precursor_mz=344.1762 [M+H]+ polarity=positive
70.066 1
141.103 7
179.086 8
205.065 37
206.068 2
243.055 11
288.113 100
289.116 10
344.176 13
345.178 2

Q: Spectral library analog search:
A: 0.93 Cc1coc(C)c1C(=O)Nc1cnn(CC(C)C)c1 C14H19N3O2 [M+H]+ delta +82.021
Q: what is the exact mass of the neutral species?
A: 343.1678
Q: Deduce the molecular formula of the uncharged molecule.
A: C14H25N5O3S
Q: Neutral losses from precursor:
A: C4H8 (butene) to 288.113
Q: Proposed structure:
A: CCNS(=O)(=O)C1CCN(C(=O)Nc2cnn(C(C)(C)C)c2)C1
Q: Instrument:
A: Bruker timsTOF Pro 2
Q: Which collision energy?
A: 20 eV
Q: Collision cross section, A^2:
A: 187.8
